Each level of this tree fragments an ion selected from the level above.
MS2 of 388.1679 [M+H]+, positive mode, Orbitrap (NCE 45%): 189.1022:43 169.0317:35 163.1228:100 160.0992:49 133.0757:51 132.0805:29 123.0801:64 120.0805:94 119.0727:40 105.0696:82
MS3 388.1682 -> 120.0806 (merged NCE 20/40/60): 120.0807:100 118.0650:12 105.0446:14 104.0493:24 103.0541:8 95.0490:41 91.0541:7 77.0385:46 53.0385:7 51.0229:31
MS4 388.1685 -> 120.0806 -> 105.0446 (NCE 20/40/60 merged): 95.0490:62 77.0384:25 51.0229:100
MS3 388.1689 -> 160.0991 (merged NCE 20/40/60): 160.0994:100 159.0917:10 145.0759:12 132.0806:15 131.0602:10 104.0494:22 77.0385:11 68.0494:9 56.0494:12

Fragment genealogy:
C20H26N3O3S+ -(C12H16N2O3S)-> C8H10N+
C20H26N3O3S+ -(C10H14NO3S)-> C10H12N2+
1. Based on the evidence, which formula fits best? C20H25N3O3S
2. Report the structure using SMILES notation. Cc1ccc(C)c(S(=O)(=O)NCC(=O)N2CCN(c3ccccc3)CC2)c1
